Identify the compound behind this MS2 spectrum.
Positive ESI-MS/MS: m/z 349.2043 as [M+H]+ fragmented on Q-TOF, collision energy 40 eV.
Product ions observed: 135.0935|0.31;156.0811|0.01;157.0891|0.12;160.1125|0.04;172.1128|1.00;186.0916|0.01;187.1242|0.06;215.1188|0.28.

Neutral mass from [M+H]+: 349.2043 - 1.0073 = 348.1970 Da.
Mass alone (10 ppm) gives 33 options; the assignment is C18H25FN4O2, error +2.5 ppm, RDBE 8.
Interpreting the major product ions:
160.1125 C11H14N+, loss of C7H12FN3O2
135.0935 C5H12FN2O+, loss of C13H14N2O
It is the C18H25FN4O2 compound drawn as Cc1ccc2c(CCNC(=O)NC(C)C(=O)NCCF)cn(C)c2c1.
